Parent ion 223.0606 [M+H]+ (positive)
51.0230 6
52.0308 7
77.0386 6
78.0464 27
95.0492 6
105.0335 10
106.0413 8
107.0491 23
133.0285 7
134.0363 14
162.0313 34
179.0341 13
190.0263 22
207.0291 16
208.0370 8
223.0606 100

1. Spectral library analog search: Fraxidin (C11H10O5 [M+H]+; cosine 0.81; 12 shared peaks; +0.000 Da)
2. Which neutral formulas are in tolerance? C12H14S2 (-1.7 ppm), C11H10O5 (+2.3 ppm), C8H11FO6 (-2.9 ppm), C9H12F2O2S (+3.2 ppm), C12H6N4O (-3.8 ppm); 6 CHNOPSFCl formulas within 5 ppm
3. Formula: C11H10O5
4. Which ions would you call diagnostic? 77.0386 = phenyl
5. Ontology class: Coumarins and derivatives / Hydroxycoumarins
6. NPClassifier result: Shikimates and Phenylpropanoids > Coumarins > Simple coumarins
7. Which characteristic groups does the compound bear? phenol; methoxy; benzene ring
8. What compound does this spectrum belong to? Isofraxidin
9. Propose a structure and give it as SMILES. COc1cc2ccc(=O)oc2c(OC)c1O
10. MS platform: Orbitrap ID-X, MSn scans merged into one pseudo-MS2
11. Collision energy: merged NCE 20/40/45/60
